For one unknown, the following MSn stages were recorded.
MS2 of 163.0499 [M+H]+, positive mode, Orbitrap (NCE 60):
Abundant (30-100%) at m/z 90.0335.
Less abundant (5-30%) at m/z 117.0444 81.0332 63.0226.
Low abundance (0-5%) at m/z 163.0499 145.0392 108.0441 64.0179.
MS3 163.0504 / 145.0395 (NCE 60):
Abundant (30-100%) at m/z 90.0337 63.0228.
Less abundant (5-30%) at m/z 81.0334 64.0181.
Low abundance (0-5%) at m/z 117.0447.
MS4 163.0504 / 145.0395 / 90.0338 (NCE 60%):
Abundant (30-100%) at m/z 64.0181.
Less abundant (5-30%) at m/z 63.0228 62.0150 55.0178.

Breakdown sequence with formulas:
C8H7N2O2+, minus H2O gives C8H5N2O+, minus C2HNO gives C6H4N+
Q: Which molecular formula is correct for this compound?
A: C8H6N2O2
Q: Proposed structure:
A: O=C(O)c1cccc2cn[nH]c12
Q: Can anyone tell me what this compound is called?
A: 1H-Indazole-7-carboxylic acid
